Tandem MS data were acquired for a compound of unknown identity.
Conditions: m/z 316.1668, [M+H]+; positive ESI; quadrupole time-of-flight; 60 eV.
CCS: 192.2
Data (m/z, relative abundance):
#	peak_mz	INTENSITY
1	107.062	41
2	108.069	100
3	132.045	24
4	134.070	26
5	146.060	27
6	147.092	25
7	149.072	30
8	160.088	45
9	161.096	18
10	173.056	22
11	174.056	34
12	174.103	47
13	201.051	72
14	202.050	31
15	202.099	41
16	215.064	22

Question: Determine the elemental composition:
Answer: C17H21N3O3
Question: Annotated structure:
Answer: c1c(NC(=O)c2cc(C)nc(C)n2)cc(OCC)cc1OCC
